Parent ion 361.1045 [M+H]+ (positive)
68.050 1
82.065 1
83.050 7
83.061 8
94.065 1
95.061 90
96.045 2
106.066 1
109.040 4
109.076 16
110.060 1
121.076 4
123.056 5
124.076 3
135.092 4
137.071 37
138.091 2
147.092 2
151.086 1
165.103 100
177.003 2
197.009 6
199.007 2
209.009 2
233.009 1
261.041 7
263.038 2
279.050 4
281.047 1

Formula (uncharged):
C15H16ClF3N4O
Fragment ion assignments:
165.103 C9H13N2O+, 137.071 C7H9N2O+, 95.061 C5H7N2+
Proposed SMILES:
Cn1cc(C2OCCCC2Nc2ncc(C(F)(F)F)cc2Cl)cn1
Instrument:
Bruker timsTOF Pro 2
CE:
40 eV
Collision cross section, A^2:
179.3
